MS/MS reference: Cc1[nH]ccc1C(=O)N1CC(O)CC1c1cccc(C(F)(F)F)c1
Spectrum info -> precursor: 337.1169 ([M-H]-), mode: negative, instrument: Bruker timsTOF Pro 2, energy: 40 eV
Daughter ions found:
[80.0511,66%]
[84.0086,15%]
[84.0463,21%]
[108.0451,28%]
[126.0336,6%]
[145.0239,5%]
[145.0272,10%]
[163.0879,6%]
[171.0413,14%]
[172.0560,48%]
[172.0607,8%]
[186.0503,9%]
[186.0557,6%]
[190.0696,7%]
[192.0638,100%]
[193.0713,12%]
[210.0730,63%]
[230.0788,15%]
[263.1217,7%]
[337.1170,13%]
